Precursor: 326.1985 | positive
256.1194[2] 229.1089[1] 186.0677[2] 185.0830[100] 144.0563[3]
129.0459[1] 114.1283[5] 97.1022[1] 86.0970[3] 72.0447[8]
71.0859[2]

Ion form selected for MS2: [M+H]+
Neutral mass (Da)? 325.1903
Candidate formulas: C15H32FNOS2 (+0.9 ppm), C18H23N5O (+3.0 ppm), C10H27N7O3S (+5.0 ppm), C13H23F4N5 (+7.0 ppm), C15H33ClNO2P (-7.7 ppm); 20 CHNOPSFCl formulas within 10 ppm
Which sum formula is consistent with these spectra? C18H23N5O
What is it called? 2-[3-(3-cyanophenyl)-5-methyl-4H-1,2,4-triazol-4-yl]-N-(2-methylbutan-2-yl)propanamide
Enter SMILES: CCC(C)(C)NC(=O)C(C)n1c(C)nnc1-c1cccc(C#N)c1
Which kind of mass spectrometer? Bruker timsTOF Pro 2
Collision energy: 40 eV
Collision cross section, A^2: 191.2
